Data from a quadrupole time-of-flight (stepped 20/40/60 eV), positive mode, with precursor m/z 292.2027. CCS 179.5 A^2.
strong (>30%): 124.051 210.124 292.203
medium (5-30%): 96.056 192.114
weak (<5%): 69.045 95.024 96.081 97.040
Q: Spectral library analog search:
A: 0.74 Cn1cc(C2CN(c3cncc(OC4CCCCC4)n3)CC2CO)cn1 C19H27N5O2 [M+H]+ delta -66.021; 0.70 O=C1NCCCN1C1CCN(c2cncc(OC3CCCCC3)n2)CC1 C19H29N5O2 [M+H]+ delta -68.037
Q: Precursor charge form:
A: [M+H]+
Q: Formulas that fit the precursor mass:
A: C13H26FN3O3 (-1.4 ppm), C16H25N3O2 (+2.6 ppm), C15H30ClNO2 (-3.7 ppm), C11H23F2N7 (-9.9 ppm); 9 CHNOPSFCl formulas within 10 ppm
Q: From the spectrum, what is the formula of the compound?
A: C16H25N3O2
Q: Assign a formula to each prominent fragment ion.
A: 210.124 C10H16N3O2+, 192.114 C10H14N3O+, 124.051 C5H6N3O+, 96.056 C4H6N3+, 95.024 C4H3N2O+
Q: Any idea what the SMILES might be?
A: CC1(O)CCN(c2cncc(OCC3CCCC3)n2)CC1
Q: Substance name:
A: 1-[6-(cyclopentylmethoxy)pyrazin-2-yl]-4-methylpiperidin-4-ol
